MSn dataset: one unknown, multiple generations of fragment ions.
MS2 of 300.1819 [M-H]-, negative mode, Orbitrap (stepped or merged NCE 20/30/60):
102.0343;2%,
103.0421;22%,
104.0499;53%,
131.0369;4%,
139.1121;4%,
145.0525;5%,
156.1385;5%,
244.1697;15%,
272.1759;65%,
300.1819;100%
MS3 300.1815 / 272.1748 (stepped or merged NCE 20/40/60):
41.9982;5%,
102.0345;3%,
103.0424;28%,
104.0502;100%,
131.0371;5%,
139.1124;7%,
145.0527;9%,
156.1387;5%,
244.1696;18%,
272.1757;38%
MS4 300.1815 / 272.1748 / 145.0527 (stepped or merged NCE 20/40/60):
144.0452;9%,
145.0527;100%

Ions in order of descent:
C16H22N5O-, minus N2 gives C16H22N3O-
1. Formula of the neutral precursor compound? C16H23N5O
2. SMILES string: CC(CC(=O)Nc1ccccc1-c1nn[nH]n1)CC(C)(C)C
